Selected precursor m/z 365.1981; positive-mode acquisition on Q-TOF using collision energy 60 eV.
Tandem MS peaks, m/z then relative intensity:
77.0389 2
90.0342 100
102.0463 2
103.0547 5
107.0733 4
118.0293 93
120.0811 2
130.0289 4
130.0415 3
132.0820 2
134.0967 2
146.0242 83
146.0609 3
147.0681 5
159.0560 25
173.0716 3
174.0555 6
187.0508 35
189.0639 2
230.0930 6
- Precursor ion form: [M+H]+
- what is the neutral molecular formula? C21H24N4O2
- Library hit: N-{2-[ethyl(2-methylphenyl)amino]ethyl}-3-(5-methyl-1,3,4-oxadiazol-2-yl)benzamide
- Structure, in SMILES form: CCN(CCNC(=O)c1cccc(-c2nnc(C)o2)c1)c1ccccc1C
